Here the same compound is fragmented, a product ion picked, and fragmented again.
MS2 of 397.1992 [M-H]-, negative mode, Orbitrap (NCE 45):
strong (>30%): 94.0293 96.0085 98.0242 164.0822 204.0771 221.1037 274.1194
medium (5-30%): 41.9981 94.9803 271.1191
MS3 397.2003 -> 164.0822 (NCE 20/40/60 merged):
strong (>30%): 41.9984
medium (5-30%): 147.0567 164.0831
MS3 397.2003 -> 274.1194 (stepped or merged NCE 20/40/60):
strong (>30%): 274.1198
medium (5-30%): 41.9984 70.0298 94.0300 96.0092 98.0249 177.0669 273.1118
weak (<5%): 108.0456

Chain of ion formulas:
C20H25N6O3- -(C12H15N3O2)-> C8H10N3O-
C20H25N6O3- -(C6H9N3)-> C14H16N3O3-
Elemental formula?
C20H26N6O3
Q: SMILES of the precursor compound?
CN1C(=O)CC(C(=O)NCc2cccnc2N2CCOCC2)C1c1nccn1C
